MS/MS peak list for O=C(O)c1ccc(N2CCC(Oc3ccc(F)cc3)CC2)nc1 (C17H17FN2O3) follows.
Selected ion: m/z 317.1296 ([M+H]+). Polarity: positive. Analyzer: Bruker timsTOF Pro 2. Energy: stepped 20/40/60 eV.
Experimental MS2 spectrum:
strong (>30%): 317.1300 151.0509 205.0978 177.0665
medium (5-30%): 165.0665 122.0243 163.0509 191.0818
CCS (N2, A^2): 178.4
